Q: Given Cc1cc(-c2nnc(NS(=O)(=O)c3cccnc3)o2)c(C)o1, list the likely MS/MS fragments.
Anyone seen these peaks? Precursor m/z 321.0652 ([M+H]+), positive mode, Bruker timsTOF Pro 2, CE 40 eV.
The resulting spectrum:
185.003 100
110.061 33
79.042 19 C5H5N+
179.070 10
121.053 6
178.062 6 C8H8N3O2+
186.999 5
164.046 4 C7H6N3O2+
137.072 4 C7H9N2O+
120.045 2
95.037 2
121.041 2 C6H5N2O+
136.051 2 C6H6N3O+
CCS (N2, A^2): 182.0
